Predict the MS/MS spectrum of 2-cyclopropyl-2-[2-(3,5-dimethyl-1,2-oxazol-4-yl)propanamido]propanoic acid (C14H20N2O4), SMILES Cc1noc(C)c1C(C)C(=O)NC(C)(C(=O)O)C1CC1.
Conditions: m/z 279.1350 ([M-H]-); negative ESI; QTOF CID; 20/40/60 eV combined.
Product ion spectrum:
strong (>30%): 128.072 [C6H10NO2-] 279.136 [C14H19N2O4-]
medium (5-30%): 83.051 [C5H7O-] 235.145 [C13H19N2O2-]
weak (<5%): 124.077 [C7H10NO-] 194.119
CCS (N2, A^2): 167.2
